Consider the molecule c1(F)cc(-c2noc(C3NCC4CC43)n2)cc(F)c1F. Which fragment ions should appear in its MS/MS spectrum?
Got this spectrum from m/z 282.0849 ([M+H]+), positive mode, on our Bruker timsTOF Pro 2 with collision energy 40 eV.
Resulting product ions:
67.0417 5 C4H5N+
80.0490 12 C5H6N+
82.0648 100 C5H8N+
